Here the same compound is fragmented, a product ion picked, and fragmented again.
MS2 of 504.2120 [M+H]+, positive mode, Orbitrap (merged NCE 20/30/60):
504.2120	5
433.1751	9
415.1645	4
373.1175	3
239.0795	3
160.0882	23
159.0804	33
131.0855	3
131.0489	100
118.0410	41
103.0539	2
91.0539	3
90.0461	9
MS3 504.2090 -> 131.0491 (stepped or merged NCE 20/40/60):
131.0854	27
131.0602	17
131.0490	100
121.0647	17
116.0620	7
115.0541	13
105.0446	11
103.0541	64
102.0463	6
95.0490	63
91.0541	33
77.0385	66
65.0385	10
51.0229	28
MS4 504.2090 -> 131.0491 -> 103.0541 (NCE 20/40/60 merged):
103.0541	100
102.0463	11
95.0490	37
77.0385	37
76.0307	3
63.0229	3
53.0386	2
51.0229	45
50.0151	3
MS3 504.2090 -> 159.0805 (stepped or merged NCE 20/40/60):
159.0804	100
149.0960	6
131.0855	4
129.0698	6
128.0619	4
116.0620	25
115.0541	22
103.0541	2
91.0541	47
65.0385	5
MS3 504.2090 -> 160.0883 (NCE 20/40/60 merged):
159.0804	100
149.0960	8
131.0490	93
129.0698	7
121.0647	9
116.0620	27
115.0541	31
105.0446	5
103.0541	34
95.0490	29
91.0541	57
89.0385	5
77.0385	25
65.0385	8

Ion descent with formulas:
C26H29F3N3O4+ -(C17H22F3N3O3)-> C9H7O+ -(CO)-> C8H7+
C26H29F3N3O4+ -(C15H18F3N3O3)-> C11H11O+
FORMULA	C26H28F3N3O4
NAME	glucagon receptor antagonists-4
SMILES	CCCC(Oc1cc(C)c(-n2cc(C(F)(F)F)cn2)c(C)c1)c1ccc(C(=O)NCCC(=O)O)cc1
